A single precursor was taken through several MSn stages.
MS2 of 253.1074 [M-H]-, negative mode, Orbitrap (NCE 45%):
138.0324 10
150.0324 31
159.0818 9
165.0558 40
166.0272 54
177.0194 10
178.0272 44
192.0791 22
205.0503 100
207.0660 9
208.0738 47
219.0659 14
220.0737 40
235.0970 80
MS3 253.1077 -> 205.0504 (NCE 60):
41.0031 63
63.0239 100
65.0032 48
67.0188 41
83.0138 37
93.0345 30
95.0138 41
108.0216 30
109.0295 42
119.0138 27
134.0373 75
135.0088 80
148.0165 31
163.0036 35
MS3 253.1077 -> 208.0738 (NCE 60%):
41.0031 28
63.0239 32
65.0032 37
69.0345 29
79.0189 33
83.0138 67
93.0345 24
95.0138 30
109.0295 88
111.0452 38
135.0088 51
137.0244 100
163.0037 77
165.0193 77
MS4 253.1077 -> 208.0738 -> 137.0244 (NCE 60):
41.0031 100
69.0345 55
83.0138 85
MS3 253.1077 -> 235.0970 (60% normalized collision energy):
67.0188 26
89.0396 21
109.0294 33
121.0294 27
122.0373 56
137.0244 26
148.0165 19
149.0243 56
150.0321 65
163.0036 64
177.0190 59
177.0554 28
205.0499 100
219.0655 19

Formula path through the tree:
C13H17O5- -(C2H8O)-> C11H9O4-
C13H17O5- -(C2H5O)-> C11H12O4- -(C4H7O)-> C7H5O3-
C13H17O5- -(H2O)-> C13H15O4-
Formula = C13H18O5
Smiles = CCCC(=O)c1c(OC)cc(O)c(CCO)c1O
Name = Phomalone
